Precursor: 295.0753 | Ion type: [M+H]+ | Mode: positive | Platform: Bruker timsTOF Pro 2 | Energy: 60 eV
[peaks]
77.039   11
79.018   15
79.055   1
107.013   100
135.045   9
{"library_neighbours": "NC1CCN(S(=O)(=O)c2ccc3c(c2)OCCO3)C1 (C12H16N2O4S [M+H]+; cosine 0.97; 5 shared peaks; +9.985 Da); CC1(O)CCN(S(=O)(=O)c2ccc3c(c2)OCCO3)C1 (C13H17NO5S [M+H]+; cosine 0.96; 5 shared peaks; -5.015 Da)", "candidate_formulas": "C13H14N2O4S (+2.0 ppm), C14H10N6S (-2.5 ppm), C11H16FO6P (+4.0 ppm); 56 CHNOPSFCl formulas within 10 ppm", "formula": "C13H14N2O4S", "diagnostic_ions": "77.039 = phenyl", "smiles": "Cc1cc(C)n(S(=O)(=O)c2ccc3c(c2)OCCO3)n1", "name": "1-(2,3-dihydro-1,4-benzodioxine-6-sulfonyl)-3,5-dimethyl-1H-pyrazole"}
